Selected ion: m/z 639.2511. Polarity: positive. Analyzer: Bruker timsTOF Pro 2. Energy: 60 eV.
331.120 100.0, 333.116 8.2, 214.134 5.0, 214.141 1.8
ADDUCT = [2M+Na]+
NEUTRAL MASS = 308.1307
FORMULA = C14H20N4O2S
FRAGMENTS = 214.134 C13H16N3+
GROUPS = nitrile; sulfonamide; pyridine; piperidine
SMILES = Cc1cc(C)c(C#N)c(N2CCCC(NS(C)(=O)=O)C2)n1
